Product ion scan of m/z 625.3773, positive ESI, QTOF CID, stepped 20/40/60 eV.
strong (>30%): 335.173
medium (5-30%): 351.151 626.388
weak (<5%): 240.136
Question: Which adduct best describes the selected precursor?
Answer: [2M+H]+
Question: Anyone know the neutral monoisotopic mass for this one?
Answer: 312.1838
Question: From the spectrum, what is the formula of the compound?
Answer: C19H24N2O2
Question: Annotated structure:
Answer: O=C(NCCc1cccc2ccccc12)NCC1CCCC1O
